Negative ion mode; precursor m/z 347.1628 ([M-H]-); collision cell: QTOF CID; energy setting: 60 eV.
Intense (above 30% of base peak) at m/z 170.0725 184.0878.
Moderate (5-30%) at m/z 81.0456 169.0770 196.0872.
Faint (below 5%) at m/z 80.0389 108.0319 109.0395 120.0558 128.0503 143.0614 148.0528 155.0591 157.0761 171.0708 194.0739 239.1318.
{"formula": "C19H20N6O", "smiles": "c1n[nH]c(C)c1C(=O)N1CCN(c2ccnc(-c3ccccc3)n2)CC1", "name": "4-[4-(5-methyl-1H-pyrazole-4-carbonyl)piperazin-1-yl]-2-phenylpyrimidine"}
